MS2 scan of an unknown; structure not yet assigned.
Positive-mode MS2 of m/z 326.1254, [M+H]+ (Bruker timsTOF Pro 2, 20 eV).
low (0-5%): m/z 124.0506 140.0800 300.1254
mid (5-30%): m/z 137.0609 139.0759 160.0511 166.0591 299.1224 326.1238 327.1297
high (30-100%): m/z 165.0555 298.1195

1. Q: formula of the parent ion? C16H16N5O3+
2. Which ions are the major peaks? 165.0555 C9H9O3+; 139.0759 C8H11O2+; 137.0609 C8H9O2+
3. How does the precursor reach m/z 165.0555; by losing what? C7H7N5
4. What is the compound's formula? C16H15N5O3
5. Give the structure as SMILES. COc1cc(OC)cc(C(=O)Nc2cccc(-c3nnn[nH]3)c2)c1
6. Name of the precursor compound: 3,5-dimethoxy-N-[3-(1H-1,2,3,4-tetrazol-5-yl)phenyl]benzamide
